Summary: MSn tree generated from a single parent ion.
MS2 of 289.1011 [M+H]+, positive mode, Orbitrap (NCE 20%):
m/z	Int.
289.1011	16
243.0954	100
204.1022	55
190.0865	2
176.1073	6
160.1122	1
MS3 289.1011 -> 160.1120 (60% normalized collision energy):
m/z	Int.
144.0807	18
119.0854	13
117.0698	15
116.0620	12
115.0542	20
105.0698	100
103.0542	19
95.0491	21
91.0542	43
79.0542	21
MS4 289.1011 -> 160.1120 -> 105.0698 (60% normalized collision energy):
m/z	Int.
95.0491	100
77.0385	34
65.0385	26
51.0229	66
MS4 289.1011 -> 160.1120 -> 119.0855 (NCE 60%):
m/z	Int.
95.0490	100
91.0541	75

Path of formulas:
C15H17N2O2S+ -(C4H3NO2S)-> C11H14N+ -(C3H5N)-> C8H9+
C15H17N2O2S+ -(C4H3NO2S)-> C11H14N+ -(C2H3N)-> C9H11+
{"formula": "C15H16N2O2S", "smiles": "Cc1cccc2c1CCN(Cc1nccs1)C2C(=O)O"}
